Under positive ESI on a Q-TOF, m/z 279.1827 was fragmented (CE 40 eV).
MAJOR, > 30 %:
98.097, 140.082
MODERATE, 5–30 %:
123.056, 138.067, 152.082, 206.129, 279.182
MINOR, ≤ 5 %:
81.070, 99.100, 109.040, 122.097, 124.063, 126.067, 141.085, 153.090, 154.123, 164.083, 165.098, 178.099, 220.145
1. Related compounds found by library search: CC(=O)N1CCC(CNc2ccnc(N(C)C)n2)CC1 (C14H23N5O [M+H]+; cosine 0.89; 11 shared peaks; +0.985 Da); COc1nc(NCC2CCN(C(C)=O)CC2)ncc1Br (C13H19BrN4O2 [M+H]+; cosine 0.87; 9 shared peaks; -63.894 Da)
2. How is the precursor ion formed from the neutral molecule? [M+H]+
3. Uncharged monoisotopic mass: 278.1743
4. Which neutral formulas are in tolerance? C12H27N2O3P (-1.8 ppm), C14H22N4O2 (+4.1 ppm), C14H30OS2 (+5.8 ppm), C11H26N4O2S (-8.0 ppm), C9H20F2N8 (-8.9 ppm); 9 CHNOPSFCl formulas within 10 ppm
5. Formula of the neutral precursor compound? C14H22N4O2
6. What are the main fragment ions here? 220.145 C12H18N3O+; 206.129 C11H16N3O+; 152.082 C7H10N3O+; 140.082 C6H10N3O+; 138.067 C6H8N3O+; 126.067 C5H8N3O+; 123.056 C6H7N2O+; 98.097 C6H12N+
7. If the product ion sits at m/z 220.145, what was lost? C2H5NO
8. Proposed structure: COc1nc(C)cc(NCC2CCN(C(C)=O)CC2)n1
